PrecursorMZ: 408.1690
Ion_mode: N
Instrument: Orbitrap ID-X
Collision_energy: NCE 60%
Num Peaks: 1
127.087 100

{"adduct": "[M+Cl]-", "neutral_mass": "373.2002", "formula": "C20H27N3O4", "smiles": "CCC(=O)N1CCCCC1C(=O)NC1CC(=O)N(c2cccc(OC)c2)C1"}
